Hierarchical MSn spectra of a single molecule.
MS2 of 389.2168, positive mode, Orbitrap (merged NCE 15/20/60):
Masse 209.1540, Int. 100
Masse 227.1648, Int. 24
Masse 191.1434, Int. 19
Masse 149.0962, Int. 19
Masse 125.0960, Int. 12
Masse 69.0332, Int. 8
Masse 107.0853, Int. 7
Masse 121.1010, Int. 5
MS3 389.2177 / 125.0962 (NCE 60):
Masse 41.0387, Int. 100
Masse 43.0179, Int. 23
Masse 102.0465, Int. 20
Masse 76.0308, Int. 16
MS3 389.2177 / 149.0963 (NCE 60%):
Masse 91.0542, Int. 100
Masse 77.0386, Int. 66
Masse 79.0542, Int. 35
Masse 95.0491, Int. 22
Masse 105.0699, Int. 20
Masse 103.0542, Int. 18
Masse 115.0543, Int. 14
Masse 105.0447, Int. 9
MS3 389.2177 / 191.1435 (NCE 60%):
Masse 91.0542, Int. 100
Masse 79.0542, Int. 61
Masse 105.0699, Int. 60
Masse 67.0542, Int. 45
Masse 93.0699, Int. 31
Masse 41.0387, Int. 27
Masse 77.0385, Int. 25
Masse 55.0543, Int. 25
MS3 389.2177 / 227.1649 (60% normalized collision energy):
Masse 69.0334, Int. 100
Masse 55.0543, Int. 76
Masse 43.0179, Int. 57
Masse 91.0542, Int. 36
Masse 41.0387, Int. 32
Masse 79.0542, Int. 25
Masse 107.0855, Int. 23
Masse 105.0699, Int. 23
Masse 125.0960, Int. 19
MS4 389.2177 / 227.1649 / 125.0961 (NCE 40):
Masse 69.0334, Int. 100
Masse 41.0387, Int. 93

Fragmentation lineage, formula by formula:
C19H33O8+, minus C11H20O7 gives C8H13O+
C19H33O8+, minus C9H20O7 gives C10H13O+
C19H33O8+, minus C6H14O7 gives C13H19O+
C19H33O8+, minus C6H10O5 gives C13H23O3+, minus C5H10O2 gives C8H13O+
Adduct: [M+H]+
Formula: C19H32O8
Np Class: Terpenoids / Apocarotenoids / Apocarotenoids(ε-)
Name: icariside B5
Smiles: CC1=CC(=O)CC(C)(C)C1(O)CCC(C)OC1OC(CO)C(O)C(O)C1O
